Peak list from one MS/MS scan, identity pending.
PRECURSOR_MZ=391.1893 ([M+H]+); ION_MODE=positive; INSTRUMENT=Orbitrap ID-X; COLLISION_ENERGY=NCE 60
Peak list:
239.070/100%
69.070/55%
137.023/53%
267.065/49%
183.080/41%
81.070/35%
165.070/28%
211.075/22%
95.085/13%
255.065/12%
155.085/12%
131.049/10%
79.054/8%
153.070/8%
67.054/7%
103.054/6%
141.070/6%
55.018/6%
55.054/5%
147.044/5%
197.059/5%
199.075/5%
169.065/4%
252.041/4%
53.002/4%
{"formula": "C25H26O4", "groups": "phenol; benzene ring; prenyl", "smiles": "CC(C)=CCCC(C)=CCc1cc(-c2coc3cc(O)ccc3c2=O)ccc1O", "name": "Corylifol A", "main_family": "Fabaceae"}
